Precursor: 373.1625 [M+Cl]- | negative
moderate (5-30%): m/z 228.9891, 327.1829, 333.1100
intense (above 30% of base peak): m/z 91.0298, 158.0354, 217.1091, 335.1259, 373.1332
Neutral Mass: 338.1930
Formula: C14H25F3N4O2
Smiles: C(NC(=O)N1CCC(O)(C(F)(F)F)CC1)C1CN(C)CCN1C
Instrument: Orbitrap ID-X
Collision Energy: stepped or merged NCE 15/20/60
